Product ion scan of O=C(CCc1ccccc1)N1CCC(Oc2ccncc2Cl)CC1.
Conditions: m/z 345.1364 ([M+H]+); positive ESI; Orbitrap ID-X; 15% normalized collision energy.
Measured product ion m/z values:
<345.1371, 4> C19H22ClN2O2+; <262.0632, 3>; <216.1383, 100> C14H18NO+; <130.0049, 32> C5H5ClNO+; <84.0802, 31> C5H10N+
